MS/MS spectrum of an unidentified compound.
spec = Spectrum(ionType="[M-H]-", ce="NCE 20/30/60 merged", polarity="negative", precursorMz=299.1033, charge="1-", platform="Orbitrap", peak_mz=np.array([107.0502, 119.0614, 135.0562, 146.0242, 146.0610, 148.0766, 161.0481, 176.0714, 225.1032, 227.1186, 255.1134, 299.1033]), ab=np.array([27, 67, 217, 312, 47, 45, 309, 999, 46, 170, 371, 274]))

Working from [M-H]-: M = 299.1033 + 1.0073 = 300.1106 Da.
How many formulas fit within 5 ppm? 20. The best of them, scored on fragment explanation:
C11H17ClN6O2 +1.4 ppm, 93%
C16H16N2O4 -1.4 ppm, 100%
C10H17N6O3P +2.0 ppm, 79%
C9H13FN8O3 +3.7 ppm, 79%
For C16H16N2O4, m/z 227.1186 corresponds to C14H15N2O-; C11H17ClN6O2 offers no such fragment.
Assigned: C16H16N2O4; ppm error -1.4; rings + double bonds 10.
Annotated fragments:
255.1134 C15H15N2O2-, loss of carbon dioxide (CO2)
227.1186 C14H15N2O-, loss of C2O3
225.1032 C14H13N2O-, loss of C2H2O3
176.0714 C10H10NO2-, loss of C6H5NO2
161.0481 C9H7NO2-, loss of C7H8NO2
146.0610 C9H8NO-, loss of C7H7NO3
146.0242 C8H4NO2-, loss of C8H11NO2
135.0562 C7H7N2O-, loss of C9H8O3
119.0614 C7H7N2-, loss of C9H8O4
Hence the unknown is COc1cccc(CN(C)C(=O)c2ccc(C(=O)O)cn2)c1, corresponding to C16H16N2O4.
